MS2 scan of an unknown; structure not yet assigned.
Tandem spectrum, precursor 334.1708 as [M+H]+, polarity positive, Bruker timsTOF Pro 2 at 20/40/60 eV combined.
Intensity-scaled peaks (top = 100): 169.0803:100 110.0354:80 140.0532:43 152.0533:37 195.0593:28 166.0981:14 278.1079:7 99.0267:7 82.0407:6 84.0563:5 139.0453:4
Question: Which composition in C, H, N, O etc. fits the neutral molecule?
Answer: C16H23N5OS
Question: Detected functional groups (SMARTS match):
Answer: urea; pyrazole; thiazole
Question: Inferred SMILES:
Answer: CC(C)(C)n1nccc1NC(=O)NCCc1nc2c(s1)CCC2
